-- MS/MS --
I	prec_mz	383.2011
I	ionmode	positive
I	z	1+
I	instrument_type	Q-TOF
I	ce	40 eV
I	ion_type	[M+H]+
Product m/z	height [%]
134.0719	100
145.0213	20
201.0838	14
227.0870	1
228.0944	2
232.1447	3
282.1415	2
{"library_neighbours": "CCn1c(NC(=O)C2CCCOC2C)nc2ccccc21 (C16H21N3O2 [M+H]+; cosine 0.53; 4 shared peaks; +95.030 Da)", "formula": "C17H24F2N6O2", "rdbe": "8", "smiles": "C(OC)c1nc2n(n1)CC(NC(=O)c1cnn(CC(C)C)c1C(F)F)CC2"}
